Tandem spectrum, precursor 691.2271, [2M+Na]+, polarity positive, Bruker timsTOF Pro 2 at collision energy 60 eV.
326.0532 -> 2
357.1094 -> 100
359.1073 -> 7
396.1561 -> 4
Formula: C16H19ClN4O2
Precursor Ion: C32H38Cl2N8NaO4+
Rdbe: 9
